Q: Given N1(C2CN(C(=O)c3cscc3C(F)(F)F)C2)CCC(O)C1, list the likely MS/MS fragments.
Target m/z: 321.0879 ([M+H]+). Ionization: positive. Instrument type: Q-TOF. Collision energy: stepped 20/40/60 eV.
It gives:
"100.0763","21" <C5H10NO+>
"108.0814","32"
"126.0920","100" <C7H12NO+>
"135.9859","13"
"150.9830","24" <C5H2F3S+>
"178.9780","96" <C6H2F3OS+>
"278.0463","9" <C11H11F3NO2S+>
"321.0885","84" <C13H16F3N2O2S+>
Ion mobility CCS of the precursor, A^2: 166.2
